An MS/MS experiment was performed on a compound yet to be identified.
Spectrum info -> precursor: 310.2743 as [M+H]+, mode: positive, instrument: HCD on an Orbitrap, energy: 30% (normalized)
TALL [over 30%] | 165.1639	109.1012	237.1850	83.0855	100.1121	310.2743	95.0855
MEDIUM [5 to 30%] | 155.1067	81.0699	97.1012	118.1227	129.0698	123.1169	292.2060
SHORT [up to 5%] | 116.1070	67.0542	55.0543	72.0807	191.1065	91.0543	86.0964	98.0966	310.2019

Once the [M+H]+ adduct is accounted for, M = 310.2743 - 1.0073 = 309.2670 Da.
Only C19H35NO2 is consistent with the accurate mass at 5 ppm (+0.8 ppm, RDBE 3).
Proposed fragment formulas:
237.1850 C15H25O2+, loss of diethylamine (C4H11N)
165.1639 C12H21+, loss of C7H15NO2
155.1067 C9H15O2+, loss of C10H21N
109.1012 C8H13+, loss of C11H23NO2
100.1121 C6H14N+, loss of C13H22O2
95.0855 C7H11+, loss of C12H25NO2
83.0855 C6H11+, loss of C13H25NO2
Q: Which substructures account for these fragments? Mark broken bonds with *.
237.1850 *CCOC(=O)C1(C2CCCCC2)CCCCC1
165.1639 *C1(C2CCCCC2)CCCCC1
155.1067 *CCOC(=O)C1(*)CCCCC1
100.1121 *CCN(CC)CC
Chemical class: Carboxylic acid derivatives
The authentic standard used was dicyclomine, C19H35NO2, SMILES CCN(CC)CCOC(=O)C1(C2CCCCC2)CCCCC1.
Isomeric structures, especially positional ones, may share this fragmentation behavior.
